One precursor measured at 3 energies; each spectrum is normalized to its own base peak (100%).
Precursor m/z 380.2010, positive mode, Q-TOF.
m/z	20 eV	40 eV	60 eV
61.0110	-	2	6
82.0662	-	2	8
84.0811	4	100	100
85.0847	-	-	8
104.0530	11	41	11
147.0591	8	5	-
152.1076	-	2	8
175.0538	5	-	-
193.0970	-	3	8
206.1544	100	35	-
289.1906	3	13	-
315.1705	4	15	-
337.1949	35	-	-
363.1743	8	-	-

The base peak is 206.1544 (C13H20NO+) when the collision energy is low and 84.0811 (C5H10N+) when it is high.
Adduct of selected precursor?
[M+H]+
Determine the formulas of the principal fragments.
337.1949 C18H29N2O2S+; 315.1705 C18H23N2O3+; 289.1906 C17H25N2O2+; 206.1544 C13H20NO+; 104.0530 C4H10NS+; 84.0811 C5H10N+
Candidate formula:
C19H29N3O3S
Q: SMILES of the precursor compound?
CSCCC(NC(N)=O)C(=O)N1CCC(Oc2cc(C)ccc2C)CC1
